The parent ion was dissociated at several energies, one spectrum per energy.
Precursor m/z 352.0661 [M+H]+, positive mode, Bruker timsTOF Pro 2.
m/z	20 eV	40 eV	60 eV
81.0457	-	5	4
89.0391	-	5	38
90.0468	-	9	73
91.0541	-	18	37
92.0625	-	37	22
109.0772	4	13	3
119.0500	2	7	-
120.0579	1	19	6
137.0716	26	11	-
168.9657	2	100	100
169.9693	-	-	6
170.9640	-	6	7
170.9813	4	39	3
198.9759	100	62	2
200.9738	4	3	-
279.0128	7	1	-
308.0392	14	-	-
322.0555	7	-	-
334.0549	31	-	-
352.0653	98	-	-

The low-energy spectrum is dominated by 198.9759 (C8H8BrO+), the high-energy spectrum by 168.9657 (C7H6Br+).
{"formula": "C15H18BrN3O2", "smiles": "COc1c(Br)cccc1CNC1CCOC1c1ccn[nH]1"}
